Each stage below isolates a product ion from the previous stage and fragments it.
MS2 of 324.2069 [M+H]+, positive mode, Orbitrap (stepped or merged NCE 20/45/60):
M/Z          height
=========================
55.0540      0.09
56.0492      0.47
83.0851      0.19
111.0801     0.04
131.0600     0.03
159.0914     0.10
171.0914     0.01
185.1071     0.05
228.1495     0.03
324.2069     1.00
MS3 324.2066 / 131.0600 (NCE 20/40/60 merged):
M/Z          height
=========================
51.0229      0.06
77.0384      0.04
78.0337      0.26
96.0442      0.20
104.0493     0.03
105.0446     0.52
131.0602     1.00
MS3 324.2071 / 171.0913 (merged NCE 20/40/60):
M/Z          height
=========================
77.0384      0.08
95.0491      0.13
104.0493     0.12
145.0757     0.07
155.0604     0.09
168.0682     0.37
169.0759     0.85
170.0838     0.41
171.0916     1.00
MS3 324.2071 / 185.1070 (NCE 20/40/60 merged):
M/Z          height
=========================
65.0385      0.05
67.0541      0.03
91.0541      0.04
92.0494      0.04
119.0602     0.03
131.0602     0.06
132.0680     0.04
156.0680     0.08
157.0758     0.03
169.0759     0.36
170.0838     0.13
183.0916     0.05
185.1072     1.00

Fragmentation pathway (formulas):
C20H26N3O+, minus C12H19NO gives C8H7N2+
C20H26N3O+, minus C9H15NO gives C11H11N2+
C20H26N3O+, minus C8H13NO gives C12H13N2+
Formula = C20H25N3O
Smiles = O=C(CC1CCCC1)N1CC(n2c(C3CC3)nc3ccccc32)C1
